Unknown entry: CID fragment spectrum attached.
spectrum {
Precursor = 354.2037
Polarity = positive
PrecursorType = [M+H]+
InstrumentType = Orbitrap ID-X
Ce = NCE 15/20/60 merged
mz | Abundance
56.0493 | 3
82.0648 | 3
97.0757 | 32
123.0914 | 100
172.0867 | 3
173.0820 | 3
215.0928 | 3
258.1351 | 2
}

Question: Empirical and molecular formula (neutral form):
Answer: C18H23N7O
Question: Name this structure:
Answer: 4-(5-cyanopyridin-2-yl)-N-[1-(1,5-dimethyl-1H-pyrazol-4-yl)ethyl]piperazine-1-carboxamide
Question: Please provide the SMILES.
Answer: Cc1c(C(C)NC(=O)N2CCN(c3ccc(C#N)cn3)CC2)cnn1C
